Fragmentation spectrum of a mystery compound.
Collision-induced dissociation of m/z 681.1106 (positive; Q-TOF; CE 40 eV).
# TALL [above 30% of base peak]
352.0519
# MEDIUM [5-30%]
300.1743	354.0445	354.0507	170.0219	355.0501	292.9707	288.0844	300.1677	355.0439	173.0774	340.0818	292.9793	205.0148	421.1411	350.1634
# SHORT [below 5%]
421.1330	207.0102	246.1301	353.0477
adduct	[2M+Na]+
formula	C13H16ClN3O3S
name	2-({6-chloroimidazo[1,2-a]pyridin-2-yl}methanesulfonyl)-N-(propan-2-yl)acetamide
smiles	Clc1ccc2nc(CS(=O)(=O)CC(=O)NC(C)C)cn2c1
